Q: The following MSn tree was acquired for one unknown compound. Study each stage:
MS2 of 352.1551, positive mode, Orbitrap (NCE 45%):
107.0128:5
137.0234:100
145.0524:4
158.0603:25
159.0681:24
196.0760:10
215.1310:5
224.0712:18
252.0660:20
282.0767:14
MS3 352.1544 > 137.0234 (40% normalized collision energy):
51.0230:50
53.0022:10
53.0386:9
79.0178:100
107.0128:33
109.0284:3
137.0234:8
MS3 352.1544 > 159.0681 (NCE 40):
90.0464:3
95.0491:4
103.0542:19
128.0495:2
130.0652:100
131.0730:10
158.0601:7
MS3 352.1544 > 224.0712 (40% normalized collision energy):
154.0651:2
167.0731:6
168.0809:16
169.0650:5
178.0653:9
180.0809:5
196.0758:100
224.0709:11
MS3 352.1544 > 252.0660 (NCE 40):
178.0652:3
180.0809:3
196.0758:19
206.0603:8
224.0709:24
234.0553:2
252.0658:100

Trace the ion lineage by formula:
C21H22NO4+ -(C14H17NO)-> C7H5O3+
C21H22NO4+ -(C11H13O3)-> C10H9NO+
C21H22NO4+ -(C7H12O2)-> C14H10NO2+
C21H22NO4+ -(C6H12O)-> C15H10NO3+
What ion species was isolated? [M+H]+
Which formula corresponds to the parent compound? C21H21NO4
Structure, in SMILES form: CCCCCN1C(=O)C2(COc3cc4c(cc32)OCO4)c2ccccc21
